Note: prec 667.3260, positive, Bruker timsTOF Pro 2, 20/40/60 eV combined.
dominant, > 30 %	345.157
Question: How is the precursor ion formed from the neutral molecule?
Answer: [2M+Na]+
Question: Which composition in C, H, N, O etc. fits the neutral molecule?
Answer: C20H22N2O2
Question: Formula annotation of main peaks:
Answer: 345.157 C20H22N2NaO2+
